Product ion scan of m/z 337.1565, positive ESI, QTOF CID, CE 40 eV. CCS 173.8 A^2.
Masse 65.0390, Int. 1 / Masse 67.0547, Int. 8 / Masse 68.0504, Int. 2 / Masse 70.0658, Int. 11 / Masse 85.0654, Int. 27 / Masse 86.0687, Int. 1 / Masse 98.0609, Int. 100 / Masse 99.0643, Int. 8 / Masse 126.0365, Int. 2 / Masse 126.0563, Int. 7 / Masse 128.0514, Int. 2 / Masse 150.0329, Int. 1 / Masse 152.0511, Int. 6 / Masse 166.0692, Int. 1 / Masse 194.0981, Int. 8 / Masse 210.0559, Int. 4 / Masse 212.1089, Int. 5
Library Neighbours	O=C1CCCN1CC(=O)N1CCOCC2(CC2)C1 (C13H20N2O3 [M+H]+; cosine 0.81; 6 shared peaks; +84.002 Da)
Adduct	[M+H]+
Neutral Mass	336.1485
Formula	C17H21FN2O4
Fragments	194.0981 C11H13FNO+, 98.0609 C5H8NO+, 85.0654 C5H9O+, 70.0658 C4H8N+, 67.0547 C5H7+
Smiles	O=C(Nc1cc(F)ccc1OCC1CCCO1)C1CC(=O)N(C)C1
Name	N-{5-fluoro-2-[(oxolan-2-yl)methoxy]phenyl}-1-methyl-5-oxopyrrolidine-3-carboxamide
